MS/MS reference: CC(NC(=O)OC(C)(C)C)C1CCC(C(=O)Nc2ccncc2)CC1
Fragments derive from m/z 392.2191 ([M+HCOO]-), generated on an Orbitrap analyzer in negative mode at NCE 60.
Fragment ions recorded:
strong (>30%): 93.045 246.160 [C14H20N3O-]
medium (5-30%): 41.998 [CNO-] 229.134 [C14H17N2O-] 272.139 [C15H18N3O2-]
weak (<5%): 44.998 [CHO2-]
